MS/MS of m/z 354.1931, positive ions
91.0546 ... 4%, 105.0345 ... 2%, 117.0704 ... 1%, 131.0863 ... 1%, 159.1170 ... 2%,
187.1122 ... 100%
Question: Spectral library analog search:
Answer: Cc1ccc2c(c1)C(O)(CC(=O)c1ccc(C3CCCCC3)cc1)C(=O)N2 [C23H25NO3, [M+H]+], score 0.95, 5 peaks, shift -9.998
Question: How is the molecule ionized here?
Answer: [M+H]+
Question: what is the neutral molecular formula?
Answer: C19H23N5O2
Question: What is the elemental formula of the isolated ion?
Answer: C19H24N5O2+
Question: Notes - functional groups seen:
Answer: amide; benzene ring
Question: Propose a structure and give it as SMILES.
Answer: NC(=O)c1cn(C2CN(C(=O)c3ccc(C4CCCCC4)cc3)C2)nn1
Question: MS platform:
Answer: Bruker timsTOF Pro 2
Question: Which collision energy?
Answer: 40 eV
Question: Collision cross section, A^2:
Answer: 200.6
